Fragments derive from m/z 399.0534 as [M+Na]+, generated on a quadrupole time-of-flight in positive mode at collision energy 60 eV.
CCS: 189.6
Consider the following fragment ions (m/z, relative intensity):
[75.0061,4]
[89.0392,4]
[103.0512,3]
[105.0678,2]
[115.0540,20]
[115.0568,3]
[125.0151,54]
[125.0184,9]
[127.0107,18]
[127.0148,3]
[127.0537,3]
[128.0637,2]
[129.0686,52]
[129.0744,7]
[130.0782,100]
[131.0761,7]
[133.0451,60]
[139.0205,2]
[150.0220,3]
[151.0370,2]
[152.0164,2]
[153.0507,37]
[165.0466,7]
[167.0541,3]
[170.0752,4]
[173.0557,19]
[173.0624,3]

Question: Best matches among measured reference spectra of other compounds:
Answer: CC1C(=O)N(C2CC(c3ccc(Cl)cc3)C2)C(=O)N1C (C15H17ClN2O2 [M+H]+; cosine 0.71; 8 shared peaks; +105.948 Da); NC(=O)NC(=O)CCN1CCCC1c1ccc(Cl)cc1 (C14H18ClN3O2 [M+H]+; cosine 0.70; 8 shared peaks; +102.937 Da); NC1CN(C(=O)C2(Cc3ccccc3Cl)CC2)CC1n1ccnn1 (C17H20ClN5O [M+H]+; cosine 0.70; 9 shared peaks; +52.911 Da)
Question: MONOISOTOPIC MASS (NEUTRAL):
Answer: 376.0648
Question: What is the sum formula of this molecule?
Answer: C18H17ClN2O3S
Question: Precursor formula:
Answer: C18H17ClN2NaO3S+
Question: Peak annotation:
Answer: 130.0782 C10H10+, 125.0151 C7H6Cl+, 115.0540 C9H7+
Question: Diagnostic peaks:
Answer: 125.0151 = chlorobenzyl
Question: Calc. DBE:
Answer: 11
Question: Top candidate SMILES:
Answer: O=S(=O)(Cc1noc2ccccc12)NC(c1ccc(Cl)cc1)C1CC1
